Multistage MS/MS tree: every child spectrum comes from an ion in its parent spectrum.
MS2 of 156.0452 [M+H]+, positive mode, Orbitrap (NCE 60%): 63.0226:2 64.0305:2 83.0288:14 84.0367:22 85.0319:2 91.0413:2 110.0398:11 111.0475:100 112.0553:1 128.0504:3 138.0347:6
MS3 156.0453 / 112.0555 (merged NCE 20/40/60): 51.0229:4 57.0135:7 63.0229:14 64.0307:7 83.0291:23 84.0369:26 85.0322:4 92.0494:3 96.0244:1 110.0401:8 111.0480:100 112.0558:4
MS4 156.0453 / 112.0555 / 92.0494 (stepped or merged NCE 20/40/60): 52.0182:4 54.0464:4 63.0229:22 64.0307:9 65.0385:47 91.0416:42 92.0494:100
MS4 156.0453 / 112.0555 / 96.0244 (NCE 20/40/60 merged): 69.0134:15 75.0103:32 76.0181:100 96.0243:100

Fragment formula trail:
C7H7FNO2+, minus CO2 gives C6H7FN+, minus FH gives C6H6N+
C7H7FNO2+, minus CO2 gives C6H7FN+, minus CH4 gives C5H3FN+
1. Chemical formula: C7H6FNO2
2. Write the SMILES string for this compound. O=C(O)Cc1cncc(F)c1
